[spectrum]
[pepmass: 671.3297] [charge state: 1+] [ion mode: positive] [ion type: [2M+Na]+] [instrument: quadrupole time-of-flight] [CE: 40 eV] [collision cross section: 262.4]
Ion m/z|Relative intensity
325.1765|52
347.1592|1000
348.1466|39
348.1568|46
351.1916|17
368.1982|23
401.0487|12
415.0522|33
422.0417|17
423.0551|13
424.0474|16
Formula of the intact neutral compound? C17H20N6O.
